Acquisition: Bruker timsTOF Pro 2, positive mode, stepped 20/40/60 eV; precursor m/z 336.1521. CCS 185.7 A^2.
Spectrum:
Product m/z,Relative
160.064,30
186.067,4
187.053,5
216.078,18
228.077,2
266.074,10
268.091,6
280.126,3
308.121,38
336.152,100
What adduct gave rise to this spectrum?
[M+H]+
State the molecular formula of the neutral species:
C17H19F2N3O2
Can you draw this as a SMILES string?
Cc1nc2cc(C(=O)N(CC(F)F)CC3CCC3)ccc2c(=O)[nH]1
